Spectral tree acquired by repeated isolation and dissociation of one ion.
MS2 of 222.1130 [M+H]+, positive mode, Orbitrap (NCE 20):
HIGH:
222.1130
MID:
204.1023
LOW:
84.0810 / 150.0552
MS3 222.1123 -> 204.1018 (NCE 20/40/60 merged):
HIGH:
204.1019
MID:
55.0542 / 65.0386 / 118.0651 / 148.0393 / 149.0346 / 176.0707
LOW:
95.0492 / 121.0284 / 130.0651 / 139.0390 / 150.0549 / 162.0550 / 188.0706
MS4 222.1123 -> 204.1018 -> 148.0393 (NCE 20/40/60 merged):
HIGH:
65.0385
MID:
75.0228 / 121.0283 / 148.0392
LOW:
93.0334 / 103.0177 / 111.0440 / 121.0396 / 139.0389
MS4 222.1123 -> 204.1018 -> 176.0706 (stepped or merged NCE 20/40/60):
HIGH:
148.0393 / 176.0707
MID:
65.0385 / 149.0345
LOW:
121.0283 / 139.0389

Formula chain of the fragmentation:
C12H16NO3+ -(H2O)-> C12H14NO2+ -(C4H8)-> C8H6NO2+
C12H16NO3+ -(H2O)-> C12H14NO2+ -(C2H4)-> C10H10NO2+
{"formula": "C12H15NO3", "smiles": "O=C(O)c1ccc(N2CCC(O)CC2)cc1", "name": "4-(4-hydroxypiperidin-1-yl)benzoic acid"}
